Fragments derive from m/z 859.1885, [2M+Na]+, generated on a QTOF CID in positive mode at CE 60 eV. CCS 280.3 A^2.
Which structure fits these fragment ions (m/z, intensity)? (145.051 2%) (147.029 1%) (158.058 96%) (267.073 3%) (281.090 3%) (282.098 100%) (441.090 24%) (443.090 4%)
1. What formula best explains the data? C20H19FN2O5S
2. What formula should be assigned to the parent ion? C40H38F2N4NaO10S2+
3. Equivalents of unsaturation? 12
4. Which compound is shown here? N-[(furan-2-yl)methyl]-2-[N-(2-methoxyphenyl)-4-fluorobenzenesulfonamido]acetamide
5. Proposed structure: c1(S(=O)(=O)N(CC(=O)NCc2ccco2)c2ccccc2OC)ccc(F)cc1
